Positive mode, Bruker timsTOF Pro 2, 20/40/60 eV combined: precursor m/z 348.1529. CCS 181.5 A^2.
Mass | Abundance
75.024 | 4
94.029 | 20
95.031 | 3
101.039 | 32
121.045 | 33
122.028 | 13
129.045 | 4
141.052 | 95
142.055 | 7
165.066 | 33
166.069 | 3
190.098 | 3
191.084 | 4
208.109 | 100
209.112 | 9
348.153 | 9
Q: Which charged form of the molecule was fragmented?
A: [M+H]+
Q: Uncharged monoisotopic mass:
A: 347.1445
Q: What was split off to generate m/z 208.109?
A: C8H6F2
Q: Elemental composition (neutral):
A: C18H19F2N3O2
Q: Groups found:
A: amide, tertiary amine, benzene ring, pyridine, piperazine, aryl fluoride
Q: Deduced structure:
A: O=C(c1cccc(=O)[nH]1)N1CCN(C(C)c2ccc(F)cc2F)CC1
